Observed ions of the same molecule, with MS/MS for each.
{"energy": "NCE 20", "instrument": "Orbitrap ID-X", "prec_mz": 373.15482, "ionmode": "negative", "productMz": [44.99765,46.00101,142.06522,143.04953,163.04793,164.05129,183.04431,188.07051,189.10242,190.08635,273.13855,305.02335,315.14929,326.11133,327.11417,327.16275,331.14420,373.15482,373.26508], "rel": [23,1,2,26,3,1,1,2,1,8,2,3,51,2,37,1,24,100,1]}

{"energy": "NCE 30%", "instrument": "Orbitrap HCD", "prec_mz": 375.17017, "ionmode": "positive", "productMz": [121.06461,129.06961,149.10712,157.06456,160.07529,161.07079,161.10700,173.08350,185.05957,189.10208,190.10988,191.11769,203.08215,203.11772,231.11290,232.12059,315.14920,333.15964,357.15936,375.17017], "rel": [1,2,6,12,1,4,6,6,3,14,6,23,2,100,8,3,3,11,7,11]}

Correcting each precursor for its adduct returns 374.1621 from 373.15482 as [M-H]-, 374.1629 from 375.17017 as [M+H]+.
Suggest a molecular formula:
C23H22N2O3
Base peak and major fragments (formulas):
from the [M+H]+ precursor, 333.15964 C21H21N2O2+; 203.11772 C12H15N2O+; 191.11769 C11H15N2O+; 189.10208 C11H13N2O+; 157.06456 C11H9O+
Give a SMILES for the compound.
c12ccccc1cc(OCC(=O)Nc1ccc3c(c1)N(C(C)=O)CCC3)cc2
